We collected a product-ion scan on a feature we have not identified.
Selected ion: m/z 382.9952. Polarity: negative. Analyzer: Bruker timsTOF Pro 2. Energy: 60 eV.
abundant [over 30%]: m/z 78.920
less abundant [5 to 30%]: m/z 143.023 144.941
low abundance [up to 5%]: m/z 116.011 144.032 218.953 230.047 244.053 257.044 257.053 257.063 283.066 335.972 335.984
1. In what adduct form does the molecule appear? [M-H]-
2. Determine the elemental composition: C17H10BrFN4O
3. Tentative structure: N#Cc1ccc(NC(=O)c2cccc(-n3cc(Br)cn3)c2)c(F)c1
